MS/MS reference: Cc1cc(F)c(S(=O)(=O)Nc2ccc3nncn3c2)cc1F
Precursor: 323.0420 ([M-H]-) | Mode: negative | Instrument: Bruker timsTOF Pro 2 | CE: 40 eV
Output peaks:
5-30%: [303.0383, 132.0446, 127.0366, 232.0698, 134.0413, 143.0319]
above 30% of base peak: [239.0749, 133.0526]
CCS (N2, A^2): 167.9
